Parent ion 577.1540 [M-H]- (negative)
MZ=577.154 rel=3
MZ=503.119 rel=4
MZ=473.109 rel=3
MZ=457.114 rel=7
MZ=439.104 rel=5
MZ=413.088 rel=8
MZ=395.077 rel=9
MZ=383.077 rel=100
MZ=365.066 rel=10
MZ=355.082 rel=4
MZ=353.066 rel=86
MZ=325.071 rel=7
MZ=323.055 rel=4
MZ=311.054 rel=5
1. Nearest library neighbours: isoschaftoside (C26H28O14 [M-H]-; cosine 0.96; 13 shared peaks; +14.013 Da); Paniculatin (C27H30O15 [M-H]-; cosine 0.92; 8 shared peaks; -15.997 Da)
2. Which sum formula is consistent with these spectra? C27H30O14
3. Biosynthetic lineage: Shikimates and Phenylpropanoids > Flavonoids > Flavones
4. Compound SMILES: CC1OC(c2c(O)c(C3OC(CO)C(O)C(O)C3O)c3oc(-c4ccc(O)cc4)cc(=O)c3c2O)C(O)C(O)C1O
5. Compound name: Isoviolanthin
6. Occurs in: Angiopteris evecta
7. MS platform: Orbitrap ID-X
8. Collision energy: 45% (normalized)
